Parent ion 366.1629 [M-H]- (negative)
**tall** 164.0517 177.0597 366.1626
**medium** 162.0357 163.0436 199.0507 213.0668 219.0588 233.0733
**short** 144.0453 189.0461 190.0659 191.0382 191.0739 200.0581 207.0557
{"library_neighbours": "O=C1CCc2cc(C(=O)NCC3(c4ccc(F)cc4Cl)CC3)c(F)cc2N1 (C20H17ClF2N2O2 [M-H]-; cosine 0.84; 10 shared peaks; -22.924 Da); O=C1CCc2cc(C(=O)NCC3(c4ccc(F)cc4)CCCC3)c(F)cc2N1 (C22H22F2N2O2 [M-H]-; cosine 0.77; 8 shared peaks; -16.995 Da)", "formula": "C21H22FN3O2", "fragments": "219.0588 C11H8FN2O2-, 213.0668 C12H9N2O2-, 177.0597 C10H8FNO-, 164.0517 C9H7FNO-, 163.0436 C9H6FNO-", "smiles": "CC1Cc2ccccc2N1CCNC(=O)c1cc2c(cc1F)NC(=O)CC2", "instrument": "Bruker timsTOF Pro 2", "collision_energy": "40 eV", "ccs": "199.1"}
